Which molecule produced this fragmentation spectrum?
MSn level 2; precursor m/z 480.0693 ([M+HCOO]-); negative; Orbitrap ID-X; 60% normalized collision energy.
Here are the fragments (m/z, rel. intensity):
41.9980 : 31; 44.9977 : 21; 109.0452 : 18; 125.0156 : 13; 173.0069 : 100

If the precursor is [M+HCOO]-, then M = 480.0693 - 44.9982 = 435.0711 Da.
145 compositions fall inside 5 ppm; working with C21H19ClFNO4S (+0.8 ppm; RDBE 12).
Key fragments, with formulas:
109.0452 C7H6F-, loss of C15H14ClNO6S
41.9980 CNO-, loss of C21H20ClFO5S; cyanate
Substructure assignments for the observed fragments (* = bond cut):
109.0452 *c1ccc(F)c(C)c1
Record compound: 2-(4-chlorophenyl)-N-[2-(4-fluoro-3-methylbenzenesulfonyl)-2-(furan-2-yl)ethyl]acetamide [C21H19ClFNO4S] Cc1cc(S(=O)(=O)C(CNC(=O)Cc2ccc(Cl)cc2)c2ccco2)ccc1F
